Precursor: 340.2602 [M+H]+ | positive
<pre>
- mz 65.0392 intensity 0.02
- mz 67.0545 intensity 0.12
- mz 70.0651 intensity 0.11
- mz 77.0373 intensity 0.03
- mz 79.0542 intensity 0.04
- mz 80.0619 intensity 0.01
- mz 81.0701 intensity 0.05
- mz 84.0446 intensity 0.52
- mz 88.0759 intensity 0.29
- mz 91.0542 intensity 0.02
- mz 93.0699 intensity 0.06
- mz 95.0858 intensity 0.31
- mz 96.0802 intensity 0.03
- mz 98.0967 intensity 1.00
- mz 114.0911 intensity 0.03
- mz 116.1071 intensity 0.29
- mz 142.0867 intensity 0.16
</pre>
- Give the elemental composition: C18H33N3O3
- Annotate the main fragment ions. 98.0967 C6H12N+; 95.0858 C7H11+; 84.0446 C4H6NO+
- Translate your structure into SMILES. CC1CN(C(=O)NCC2(N3CCOCC3)CCCCC2)CC(C)O1
- Instrument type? Bruker timsTOF Pro 2
- Energy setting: 60 eV
- Collision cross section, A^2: 185.8
